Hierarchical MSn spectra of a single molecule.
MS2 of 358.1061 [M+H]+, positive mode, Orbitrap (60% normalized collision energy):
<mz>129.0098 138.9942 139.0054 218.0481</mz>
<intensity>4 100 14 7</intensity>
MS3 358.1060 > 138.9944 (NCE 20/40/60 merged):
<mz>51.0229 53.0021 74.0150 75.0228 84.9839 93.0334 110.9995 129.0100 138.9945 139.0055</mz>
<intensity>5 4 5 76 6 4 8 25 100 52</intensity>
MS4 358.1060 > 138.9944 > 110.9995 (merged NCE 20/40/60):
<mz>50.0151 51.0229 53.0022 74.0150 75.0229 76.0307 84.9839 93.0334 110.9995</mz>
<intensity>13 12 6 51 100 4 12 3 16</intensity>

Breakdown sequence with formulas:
C17H17ClN5O2+ -(C10H13N5O)-> C7H4ClO+ -(CO)-> C6H4Cl+
Formula	C17H16ClN5O2
Smiles	Cc1cc(NC(=O)c2ccccc2Cl)n(-c2nc(=O)c(C)c(C)[nH]2)n1
